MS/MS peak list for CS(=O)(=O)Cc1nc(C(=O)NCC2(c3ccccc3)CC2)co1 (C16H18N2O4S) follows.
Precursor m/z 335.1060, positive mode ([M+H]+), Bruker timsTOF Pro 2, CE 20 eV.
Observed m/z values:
91.055 [0.03];
131.086 [0.47];
188.002 [0.31];
205.028 [1.00];
206.012 [0.04];
217.029 [0.06];
238.111 [0.02];
256.122 [0.05];
335.107 [0.27]
Ion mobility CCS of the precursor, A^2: 182.3
